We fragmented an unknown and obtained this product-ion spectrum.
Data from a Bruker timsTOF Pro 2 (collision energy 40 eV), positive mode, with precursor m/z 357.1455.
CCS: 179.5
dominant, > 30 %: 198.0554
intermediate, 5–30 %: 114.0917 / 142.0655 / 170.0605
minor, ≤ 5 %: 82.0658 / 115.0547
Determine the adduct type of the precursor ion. [M+H]+. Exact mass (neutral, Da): 356.1372. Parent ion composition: C19H21N2O5+. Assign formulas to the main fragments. 198.0554 C12H8NO2+; 170.0605 C11H8NO+; 114.0917 C6H12NO+. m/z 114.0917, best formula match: C6H12NO+. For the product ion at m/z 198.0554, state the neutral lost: C7H13NO3. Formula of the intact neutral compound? C19H20N2O5. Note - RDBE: 11. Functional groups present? carboxylic acid; amide; methoxy; benzene ring; pyridine; pyrrolidine. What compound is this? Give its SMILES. c1(C(=O)N2CCCC2(COC)C(=O)O)ncccc1Oc1ccccc1.
